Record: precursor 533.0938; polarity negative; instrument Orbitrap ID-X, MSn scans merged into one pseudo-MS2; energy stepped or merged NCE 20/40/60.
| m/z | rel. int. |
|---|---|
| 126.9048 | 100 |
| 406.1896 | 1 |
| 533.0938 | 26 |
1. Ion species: [M-H]-
2. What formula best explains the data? C25H23IN6
3. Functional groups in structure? tertiary amine; aniline nitrogen; benzene ring; piperazine; imidazole
4. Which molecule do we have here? meta-iodoHoechst 33258
5. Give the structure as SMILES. CN1CCN(c2ccc3nc(-c4ccc5nc(-c6cccc(I)c6)[nH]c5c4)[nH]c3c2)CC1
